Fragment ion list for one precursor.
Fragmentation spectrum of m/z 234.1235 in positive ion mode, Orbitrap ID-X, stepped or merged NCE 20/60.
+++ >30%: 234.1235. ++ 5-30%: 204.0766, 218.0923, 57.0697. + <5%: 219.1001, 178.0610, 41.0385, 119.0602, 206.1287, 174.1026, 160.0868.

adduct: [M+H]+
neutral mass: 233.1164
fragments: 219.1001 C11H13N3O2+; 218.0923 C11H12N3O2+; 204.0766 C10H10N3O2+; 57.0697 C4H9+
diagnostic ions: 57.0697 = butyl cation
formula: C12H15N3O2
rdbe: 7
smiles: n1(C)nc(C(C)(C)C)c2cc(C(=O)O)cnc21
